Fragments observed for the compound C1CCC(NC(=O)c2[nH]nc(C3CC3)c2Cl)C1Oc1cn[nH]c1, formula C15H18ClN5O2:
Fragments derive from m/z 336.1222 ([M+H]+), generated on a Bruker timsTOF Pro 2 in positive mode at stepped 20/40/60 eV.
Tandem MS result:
BIG PEAKS: 169.0171	252.0902	336.1224. MID-SIZE PEAKS: 77.0395	84.0817	186.0439. SMALL PEAKS: 151.0871	235.0637.
CCS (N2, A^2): 179.5
